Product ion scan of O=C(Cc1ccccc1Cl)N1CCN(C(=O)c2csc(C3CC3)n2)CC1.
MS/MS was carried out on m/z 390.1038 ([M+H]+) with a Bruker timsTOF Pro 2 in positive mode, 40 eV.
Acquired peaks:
Mz = np.array([238.1012,221.0761,220.0911,195.0590,170.0278,152.0168,151.0328,125.0157,124.0219,97.0111])
intensity = np.array([287,39,60,633,30,1000,55,255,59,33])
